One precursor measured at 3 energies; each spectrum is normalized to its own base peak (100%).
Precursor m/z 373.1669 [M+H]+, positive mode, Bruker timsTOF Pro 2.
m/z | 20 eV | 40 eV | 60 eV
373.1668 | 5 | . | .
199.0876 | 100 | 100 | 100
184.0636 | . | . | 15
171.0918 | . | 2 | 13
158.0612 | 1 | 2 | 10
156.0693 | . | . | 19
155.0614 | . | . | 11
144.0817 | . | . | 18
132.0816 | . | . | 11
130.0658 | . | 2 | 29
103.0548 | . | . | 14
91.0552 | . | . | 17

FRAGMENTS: 199.0876 C12H11N2O+, 184.0636 C11H8N2O+, 171.0918 C11H11N2+, 158.0612 C10H8NO+, 156.0693 C10H8N2+, 155.0614 C10H7N2+, 132.0816 C9H10N+, 130.0658 C9H8N+
FORMULA: C22H20N4O2
SMILES: c1cccc(-n2ncc(C(=O)NCc3ncc(-c4ccccc4)o3)c2C)c1C
